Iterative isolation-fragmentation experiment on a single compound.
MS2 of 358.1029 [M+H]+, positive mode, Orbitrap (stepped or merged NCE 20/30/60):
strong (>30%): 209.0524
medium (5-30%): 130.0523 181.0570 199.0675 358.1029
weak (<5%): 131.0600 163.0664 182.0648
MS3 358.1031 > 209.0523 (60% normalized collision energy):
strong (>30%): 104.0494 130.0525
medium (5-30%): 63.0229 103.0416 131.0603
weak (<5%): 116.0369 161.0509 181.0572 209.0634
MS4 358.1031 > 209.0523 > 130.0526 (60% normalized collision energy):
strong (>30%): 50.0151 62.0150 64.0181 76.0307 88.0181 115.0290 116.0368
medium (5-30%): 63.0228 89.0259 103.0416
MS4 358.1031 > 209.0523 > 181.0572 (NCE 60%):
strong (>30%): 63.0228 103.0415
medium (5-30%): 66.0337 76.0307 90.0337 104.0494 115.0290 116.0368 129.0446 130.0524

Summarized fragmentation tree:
C15H18F2N3O3S+ -(C5H11NO2S)-> C10H7F2N2O+ -(C2HF2O)-> C8H6N2+
C15H18F2N3O3S+ -(C5H11NO2S)-> C10H7F2N2O+ -(CO)-> C9H7F2N2+
Question: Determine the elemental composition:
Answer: C15H17F2N3O3S
Question: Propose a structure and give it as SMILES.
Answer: c1cc(C(=O)N2CCCS(=O)(=O)CC2)cc2nc(C(F)F)n(C)c12
